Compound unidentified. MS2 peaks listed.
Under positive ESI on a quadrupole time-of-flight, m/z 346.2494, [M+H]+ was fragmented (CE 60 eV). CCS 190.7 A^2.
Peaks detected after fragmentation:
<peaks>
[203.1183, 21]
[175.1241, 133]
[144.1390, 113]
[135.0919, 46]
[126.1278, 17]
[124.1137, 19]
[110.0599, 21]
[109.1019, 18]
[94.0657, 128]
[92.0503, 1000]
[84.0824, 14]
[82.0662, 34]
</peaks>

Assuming [M+H]+, subtracting the adduct gives 346.2494 - 1.0073 = 345.2421 Da for the neutral.
Mass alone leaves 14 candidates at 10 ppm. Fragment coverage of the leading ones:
C20H31N3O2 +1.4 ppm, 99%
C17H32FN3O3 -1.9 ppm, 95%
C13H28FN9O +5.9 ppm, 98%
Fragment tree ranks C20H31N3O2 first (+1.4 ppm, RDBE 7).
Identify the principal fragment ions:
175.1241 C11H15N2+, loss of C9H17NO2
144.1390 C8H18NO+, loss of C12H14N2O
135.0919 C8H11N2+, loss of C12H21NO2
94.0657 C6H8N+, loss of C14H24N2O2
92.0503 C6H6N+, loss of C14H26N2O2
82.0662 C5H8N+, loss of C15H24N2O2
Interpreted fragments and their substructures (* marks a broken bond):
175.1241 *C1CCCN(Cc2cccnc2)C1
144.1390 *N1CCC(C(C)CO)CC1
94.0657 *Cc1cccnc1
92.0503 *Cc1cccnc1
Solution: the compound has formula C20H31N3O2 and SMILES CC(CO)C1CCN(C(=O)C2CCCN(Cc3cccnc3)C2)CC1.
